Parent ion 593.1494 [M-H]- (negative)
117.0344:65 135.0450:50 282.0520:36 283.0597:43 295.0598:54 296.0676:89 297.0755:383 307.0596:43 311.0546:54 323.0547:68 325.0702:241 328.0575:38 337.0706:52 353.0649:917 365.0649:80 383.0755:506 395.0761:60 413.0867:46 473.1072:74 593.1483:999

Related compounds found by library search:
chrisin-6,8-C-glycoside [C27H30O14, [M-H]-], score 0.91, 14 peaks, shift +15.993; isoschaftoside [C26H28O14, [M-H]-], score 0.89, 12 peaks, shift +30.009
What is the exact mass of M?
594.1585
Candidate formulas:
C34H27ClN2O6 (+1.5 ppm), C25H37ClFN2O5PS2 (+2.1 ppm), C27H30O15 (-3.0 ppm), C36H26N4OS2 (+3.2 ppm), C27H30Cl2F2N6OS (+3.3 ppm); 452 CHNOPSFCl formulas within 5 ppm
What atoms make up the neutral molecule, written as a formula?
C27H30O15
Unsaturation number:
13
What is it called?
Vicenin 2
Please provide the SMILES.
O=c1cc(-c2ccc(O)cc2)oc2c(C3OC(CO)C(O)C(O)C3O)c(O)c(C3OC(CO)C(O)C(O)C3O)c(O)c12
Reported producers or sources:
Passiflora incarnata, Citrus reticulata, Citrus deliciosa, Vicia faba and others
MS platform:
Orbitrap ID-X, MSn scans merged into one pseudo-MS2
Energy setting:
NCE 20/40/45/60 merged
